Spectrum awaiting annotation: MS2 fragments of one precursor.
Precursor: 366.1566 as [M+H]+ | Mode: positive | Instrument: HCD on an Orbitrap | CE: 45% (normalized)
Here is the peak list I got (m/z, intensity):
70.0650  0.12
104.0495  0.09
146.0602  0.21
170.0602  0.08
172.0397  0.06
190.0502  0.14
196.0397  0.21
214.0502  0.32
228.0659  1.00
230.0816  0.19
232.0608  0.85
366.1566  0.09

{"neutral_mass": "365.1488", "fragments": "228.0659 C13H10NO3+; 214.0502 C12H8NO3+; 196.0397 C12H6NO2+", "diagnostic_ions": "70.0650 = pyrrolinium (proline/pyrrolidine immonium)", "formula": "C19H19N5O3", "smiles": "COc1cc(=O)n(-c2ccccc2)cc1C(=O)N1CCC(n2nccn2)C1"}
